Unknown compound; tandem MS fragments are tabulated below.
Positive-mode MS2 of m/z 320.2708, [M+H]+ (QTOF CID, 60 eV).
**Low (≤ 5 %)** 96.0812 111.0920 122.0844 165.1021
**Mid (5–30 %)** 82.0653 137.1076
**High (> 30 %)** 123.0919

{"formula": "C19H33N3O", "smiles": "Cc1nn(C)c(C)c1CCC(=O)N1CCCCCC1C(C)(C)C"}
